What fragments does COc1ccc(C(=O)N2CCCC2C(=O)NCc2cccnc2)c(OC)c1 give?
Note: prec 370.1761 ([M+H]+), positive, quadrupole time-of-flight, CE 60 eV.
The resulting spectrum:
<peaks>
- 77.0385(16)
- 79.0178(3)
- 79.0542(4)
- 92.0260(8)
- 94.0415(4)
- 105.0338(2)
- 107.0131(10)
- 107.0495(8)
- 109.0653(7)
- 122.0366(42)
- 135.0443(13)
- 137.0598(2)
- 150.0317(18)
- 165.0550(100)
</peaks>
Ion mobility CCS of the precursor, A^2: 186.9
